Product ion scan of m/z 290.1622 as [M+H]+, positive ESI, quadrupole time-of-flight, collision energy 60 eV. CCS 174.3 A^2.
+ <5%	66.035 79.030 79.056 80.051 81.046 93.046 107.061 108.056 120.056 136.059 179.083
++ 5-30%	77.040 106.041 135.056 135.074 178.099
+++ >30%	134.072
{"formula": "C14H19N5O2", "smiles": "CC1Cc2c(C(=O)NCCn3ccnc3)n[nH]c2C(C)O1", "name": "rac-(5R,7S)-N-[2-(1H-imidazol-1-yl)ethyl]-5,7-dimethyl-1H,4H,5H,7H-pyrano[3,4-c]pyrazole-3-carboxamide"}
